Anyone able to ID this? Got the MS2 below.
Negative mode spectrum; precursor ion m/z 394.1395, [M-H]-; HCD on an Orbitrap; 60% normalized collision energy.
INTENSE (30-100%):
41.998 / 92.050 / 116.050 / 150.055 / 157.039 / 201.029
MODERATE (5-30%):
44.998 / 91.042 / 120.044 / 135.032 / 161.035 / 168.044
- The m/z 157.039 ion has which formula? C9H5N2O-
- Which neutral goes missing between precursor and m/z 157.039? C12H15NO4
- Diagnostic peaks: 41.998 = cyanate
- Molecular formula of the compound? C21H21N3O5
- List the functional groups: ester, methoxy, urea, benzene ring, indole
- What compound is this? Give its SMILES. c1[nH]c2ccccc2c1CC(NC(=O)Nc1ccccc1C(=O)OC)C(=O)OC
